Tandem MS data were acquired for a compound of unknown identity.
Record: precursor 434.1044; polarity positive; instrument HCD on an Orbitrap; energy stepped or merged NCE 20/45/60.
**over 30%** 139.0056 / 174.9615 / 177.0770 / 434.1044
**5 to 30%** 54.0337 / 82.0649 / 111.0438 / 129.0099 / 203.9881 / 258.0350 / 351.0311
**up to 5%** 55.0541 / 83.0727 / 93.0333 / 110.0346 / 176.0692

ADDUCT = [M+H]+
FORMULA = C19H20ClN5O3S
SMILES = O=S(=O)(c1ccccc1Cl)N1CCC(COc2ccc3nnc(C4CC4)n3n2)C1
